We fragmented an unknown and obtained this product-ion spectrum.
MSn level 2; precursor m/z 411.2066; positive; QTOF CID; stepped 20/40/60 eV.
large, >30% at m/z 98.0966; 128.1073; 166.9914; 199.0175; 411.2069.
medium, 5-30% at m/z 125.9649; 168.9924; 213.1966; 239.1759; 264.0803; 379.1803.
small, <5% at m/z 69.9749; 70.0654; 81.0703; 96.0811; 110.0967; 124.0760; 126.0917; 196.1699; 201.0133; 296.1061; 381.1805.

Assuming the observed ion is [M+H]+, M is 411.2066 - 1.0073 = 410.1993 Da.
97 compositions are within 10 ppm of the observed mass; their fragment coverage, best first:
C19H30N4O4S +1.3 ppm, 96%
C13H31N8O3PS +3.8 ppm, 70%
C17H32FN2O6P +2.7 ppm, 69%
Taking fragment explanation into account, C19H30N4O4S ranks highest (+1.3 ppm; RDBE 7).
Identify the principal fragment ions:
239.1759 C13H23N2O2+, loss of C6H8N2O2S
199.0175 C7H7N2O3S+, loss of C12H24N2O
166.9914 C6H3N2O2S+, loss of C13H28N2O2
128.1073 C7H14NO+, loss of C12H17N3O3S
98.0966 C6H12N+, loss of C13H19N3O4S
Annotated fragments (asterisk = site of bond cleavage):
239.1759 *C(=O)N1CCC(CN2CC(C)OC(C)C2)CC1
199.0175 *C(=O)Nc1snc(C)c1C(=O)OC
166.9914 *C(=O)Nc1snc(C)c1C(*)=O
128.1073 *CN1CC(C)OC(C)C1
Hence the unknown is COC(=O)c1c(C)nsc1NC(=O)N1CCC(CN2CC(C)OC(C)C2)CC1, corresponding to C19H30N4O4S.
